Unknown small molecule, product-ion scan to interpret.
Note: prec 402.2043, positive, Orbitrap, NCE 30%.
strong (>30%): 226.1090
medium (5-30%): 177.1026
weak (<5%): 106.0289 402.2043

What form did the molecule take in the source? [M+H]+. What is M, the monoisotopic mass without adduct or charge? 401.1964. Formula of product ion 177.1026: C10H13N2O+. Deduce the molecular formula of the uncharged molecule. C22H23N7O. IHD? 15. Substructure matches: amide, benzene ring, pyridine, pyrazole, pyrimidine. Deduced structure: Cc1ccc(-c2nn(C(C)(C)CNC(=O)c3ccncc3)c3ncnc(N)c23)cc1.
